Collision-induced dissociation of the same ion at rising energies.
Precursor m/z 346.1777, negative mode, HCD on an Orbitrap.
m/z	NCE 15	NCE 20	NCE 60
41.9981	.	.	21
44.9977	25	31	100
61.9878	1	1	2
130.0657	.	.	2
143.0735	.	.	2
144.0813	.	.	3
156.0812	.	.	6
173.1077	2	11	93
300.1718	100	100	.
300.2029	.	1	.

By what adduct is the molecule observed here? [M+HCOO]-
Give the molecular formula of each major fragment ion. 300.1718 C17H22N3O2-, 173.1077 C11H13N2-, 41.9981 CNO-
Which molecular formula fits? C17H23N3O2
Which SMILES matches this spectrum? Cc1cccc2[nH]cc(CCNC(=O)NC3CCOCC3)c12
